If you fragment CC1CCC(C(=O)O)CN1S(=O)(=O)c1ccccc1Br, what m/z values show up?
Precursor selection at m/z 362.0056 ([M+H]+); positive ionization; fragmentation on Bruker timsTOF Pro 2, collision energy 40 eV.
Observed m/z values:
strong (>30%): 154.950 [C6H4Br+] 218.912 [C6H4BrO2S+]
medium (5-30%): 94.042 [C6H6O+] 128.071 [C6H10NO2+] 182.956 247.938 [C7H7BrNO2S+] 261.954 [C8H9BrNO2S+] 316.001 [C12H15BrNO2S+]
weak (<5%): 81.070 [C6H9+] 82.065 [C5H8N+] 97.065 [C6H9O+] 97.091 [C6H11N+] 109.065 [C7H9O+] 110.060 [C6H8NO+] 202.918 [C6H4BrOS+] 220.927 [C6H6BrO2S+]
